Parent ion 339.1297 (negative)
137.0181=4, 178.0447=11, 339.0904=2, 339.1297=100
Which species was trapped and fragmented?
[M-H]-
Neutral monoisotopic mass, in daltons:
340.1358
Molecular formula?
C18H20N4OS
Identify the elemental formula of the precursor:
C18H19N4OS-
IHD?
11
Structure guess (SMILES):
Cc1nc(C)c(-c2cc(C(=O)NCCCc3ccccc3)n[nH]2)s1
Instrument:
Orbitrap ID-X
Energy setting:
NCE 20
